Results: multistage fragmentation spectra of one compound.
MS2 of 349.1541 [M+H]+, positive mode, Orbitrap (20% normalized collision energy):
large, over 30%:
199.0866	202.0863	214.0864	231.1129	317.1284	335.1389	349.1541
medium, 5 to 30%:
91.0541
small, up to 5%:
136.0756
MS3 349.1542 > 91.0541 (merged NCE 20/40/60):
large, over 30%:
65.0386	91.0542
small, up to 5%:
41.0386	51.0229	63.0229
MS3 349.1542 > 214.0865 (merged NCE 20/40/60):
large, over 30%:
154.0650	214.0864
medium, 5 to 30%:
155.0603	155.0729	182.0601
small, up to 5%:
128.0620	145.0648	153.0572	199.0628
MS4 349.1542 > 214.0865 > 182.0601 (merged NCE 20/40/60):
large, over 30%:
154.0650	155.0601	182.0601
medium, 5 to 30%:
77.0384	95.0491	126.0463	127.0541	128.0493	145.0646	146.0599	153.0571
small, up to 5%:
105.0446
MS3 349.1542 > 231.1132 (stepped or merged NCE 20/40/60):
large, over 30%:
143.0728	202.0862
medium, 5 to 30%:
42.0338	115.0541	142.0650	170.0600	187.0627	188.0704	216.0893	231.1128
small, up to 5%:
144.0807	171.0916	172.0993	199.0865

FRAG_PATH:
C21H21N2O3+ -(C14H14N2O3)-> C7H7+
C21H21N2O3+ -(C8H9NO)-> C13H12NO2+ -(CH4O)-> C12H8NO+
C21H21N2O3+ -(C8H6O)-> C13H15N2O2+
- Which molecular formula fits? C21H20N2O3
- Best-matching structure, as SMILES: COC(=O)c1ccc2[nH]c3c(c2c1)CCN(C(=O)Cc1ccccc1)C3
